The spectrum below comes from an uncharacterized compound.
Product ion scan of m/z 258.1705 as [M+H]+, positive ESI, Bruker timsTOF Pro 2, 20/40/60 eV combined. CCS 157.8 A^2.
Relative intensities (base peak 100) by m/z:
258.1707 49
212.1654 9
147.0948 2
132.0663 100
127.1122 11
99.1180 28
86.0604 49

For [M+H]+ the neutral molecule weighs 258.1705 - 1.0073 = 257.1632.
With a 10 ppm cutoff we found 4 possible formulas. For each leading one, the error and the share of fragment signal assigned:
C13H23NO4 +2.0 ppm, 99%
C14H19N5 -3.2 ppm, 14%
C14H24FNS +7.3 ppm, 14%
C11H20FN5O -7.6 ppm, 49%
We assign C13H23NO4, which fits the MS/MS peaks best (+2.0 ppm; RDBE = 3).
What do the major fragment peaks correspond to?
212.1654 C12H22NO2+, loss of formic acid (or H2O + CO) (CH2O2)
132.0663 C5H10NO3+, loss of C8H14O
127.1122 C8H15O+, loss of C5H9NO3
99.1180 C7H15+, loss of C6H9NO4
86.0604 C4H8NO+, loss of C9H16O3
Cleaved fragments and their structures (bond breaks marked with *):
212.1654 *C1CN(C(=O)C(CCC)CCC)CCO1
132.0663 *N1CCOC(C(=O)O)C1
127.1122 *C(=O)C(CCC)CCC
99.1180 *C(CCC)CCC
Verdict: C(C)CC(CCC)C(=O)N1CCOC(C(=O)O)C1 (formula C13H23NO4).
